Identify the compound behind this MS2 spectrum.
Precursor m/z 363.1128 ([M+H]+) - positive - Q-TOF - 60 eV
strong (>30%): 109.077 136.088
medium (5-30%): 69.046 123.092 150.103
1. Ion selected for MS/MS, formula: C16H19N4O4S+
2. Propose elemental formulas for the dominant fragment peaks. 150.103 C8H12N3+; 136.088 C7H10N3+; 123.092 C7H11N2+
3. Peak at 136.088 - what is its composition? C7H10N3+
4. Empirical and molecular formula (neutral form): C16H18N4O4S
5. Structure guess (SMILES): Cn1c(=O)oc2cc(S(=O)(=O)Nc3cnc(C(C)(C)C)nc3)ccc21
